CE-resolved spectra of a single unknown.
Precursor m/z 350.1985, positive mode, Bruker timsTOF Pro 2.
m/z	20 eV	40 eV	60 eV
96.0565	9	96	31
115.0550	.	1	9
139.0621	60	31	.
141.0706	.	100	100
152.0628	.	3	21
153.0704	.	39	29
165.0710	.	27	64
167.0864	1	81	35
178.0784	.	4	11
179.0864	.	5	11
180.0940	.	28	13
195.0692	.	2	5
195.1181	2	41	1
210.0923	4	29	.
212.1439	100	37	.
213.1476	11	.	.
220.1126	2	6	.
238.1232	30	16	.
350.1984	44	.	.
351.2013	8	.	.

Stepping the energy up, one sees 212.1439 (C15H18N+) lose its lead to 141.0706 (C11H9+).
Adduct	[M+H]+
Fragments	238.1232 C16H16NO+, 212.1439 C15H18N+, 210.0923 C14H12NO+, 195.1181 C15H15+, 180.0940 C14H12+, 179.0864 C14H11+, 178.0784 C14H10+, 167.0864 C13H11+
Formula	C20H23N5O
Smiles	c1(C2CCN(C(=O)NCc3ncn(C)n3)CC2)cccc2ccccc12
Name	N-[(1-methyl-1H-1,2,4-triazol-3-yl)methyl]-4-(naphthalen-1-yl)piperidine-1-carboxamide
